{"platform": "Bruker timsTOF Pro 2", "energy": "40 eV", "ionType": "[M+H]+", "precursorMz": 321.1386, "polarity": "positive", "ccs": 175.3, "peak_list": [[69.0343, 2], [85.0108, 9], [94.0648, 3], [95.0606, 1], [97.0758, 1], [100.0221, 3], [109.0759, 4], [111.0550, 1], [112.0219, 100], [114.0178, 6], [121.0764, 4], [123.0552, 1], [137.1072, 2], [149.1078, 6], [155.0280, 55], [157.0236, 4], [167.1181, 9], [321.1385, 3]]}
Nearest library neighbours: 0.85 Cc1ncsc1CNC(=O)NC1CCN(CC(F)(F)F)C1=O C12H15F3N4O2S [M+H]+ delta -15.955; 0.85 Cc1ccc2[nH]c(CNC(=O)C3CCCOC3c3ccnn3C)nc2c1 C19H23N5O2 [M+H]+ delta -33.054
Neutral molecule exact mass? 320.1307
Which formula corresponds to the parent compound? C15H20N4O2S
Enter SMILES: CCn1cc(C2OCCC2C(=O)NCc2scnc2C)cn1
